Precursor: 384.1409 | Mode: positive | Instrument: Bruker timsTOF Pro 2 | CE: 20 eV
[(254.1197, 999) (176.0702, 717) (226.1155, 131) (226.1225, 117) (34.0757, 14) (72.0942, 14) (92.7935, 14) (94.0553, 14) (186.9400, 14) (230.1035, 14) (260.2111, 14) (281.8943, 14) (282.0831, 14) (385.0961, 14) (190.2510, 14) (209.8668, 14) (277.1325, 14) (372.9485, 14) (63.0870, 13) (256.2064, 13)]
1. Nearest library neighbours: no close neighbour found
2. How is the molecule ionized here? [M+H]+
3. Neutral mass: 383.1333
4. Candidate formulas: C22H19F2NO3 (+0.8 ppm), C12H25F4N3O2S2 (+3.1 ppm), C17H18ClN9 (-9.8 ppm); 106 CHNOPSFCl formulas within 10 ppm
5. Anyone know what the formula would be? C22H19F2NO3
6. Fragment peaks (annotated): 226.1225 C15H16NO+; 176.0702 C10H10NO2+
7. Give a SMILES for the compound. CCOc1ccccc1NC(=O)C(Oc1ccc(F)cc1F)c1ccccc1
8. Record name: 2-(2,4-difluorophenoxy)-N-(2-ethoxyphenyl)-2-phenylacetamide
